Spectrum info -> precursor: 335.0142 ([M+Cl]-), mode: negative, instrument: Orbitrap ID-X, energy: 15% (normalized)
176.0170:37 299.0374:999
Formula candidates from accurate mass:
C11H13ClN4O2S (+0.1 ppm), C19H9ClN2 (-2.1 ppm), C8H13F5O4S (-2.2 ppm), C12H5F5N4 (+4.5 ppm); 31 CHNOPSFCl formulas within 5 ppm
Predicted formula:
C11H13ClN4O2S
What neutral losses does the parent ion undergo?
ClH (hydrogen chloride) to 299.0374
Anyone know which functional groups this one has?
sulfonamide; benzene ring; aryl chloride
Compound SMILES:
Cc1ccc(Cl)cc1S(=O)(=O)NCCc1ncn[nH]1
